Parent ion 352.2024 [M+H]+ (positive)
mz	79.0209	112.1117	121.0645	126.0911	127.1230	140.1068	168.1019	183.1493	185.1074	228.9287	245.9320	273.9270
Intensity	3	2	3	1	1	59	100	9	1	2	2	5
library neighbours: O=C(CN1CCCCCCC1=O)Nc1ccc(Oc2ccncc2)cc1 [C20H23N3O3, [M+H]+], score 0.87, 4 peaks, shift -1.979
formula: C21H25N3O2
groups: amide; lactam; benzene ring; pyridine
smiles: O=C(CN1CCCCCCC1=O)NC(c1ccccc1)c1ccccn1
instrument: Orbitrap ID-X
collision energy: NCE 30
